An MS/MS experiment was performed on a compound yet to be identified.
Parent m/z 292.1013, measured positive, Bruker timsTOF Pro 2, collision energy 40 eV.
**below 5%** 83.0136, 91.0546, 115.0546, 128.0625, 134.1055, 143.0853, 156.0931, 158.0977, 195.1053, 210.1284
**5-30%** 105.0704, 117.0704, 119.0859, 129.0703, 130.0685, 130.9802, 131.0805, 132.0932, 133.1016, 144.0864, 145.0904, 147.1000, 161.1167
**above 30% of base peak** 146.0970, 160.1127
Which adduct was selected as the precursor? [M+H]+
What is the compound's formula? C15H17NO3S
Output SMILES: Cc1cc(C)c2c(c1)CN(S(=O)(=O)c1ccco1)CC2
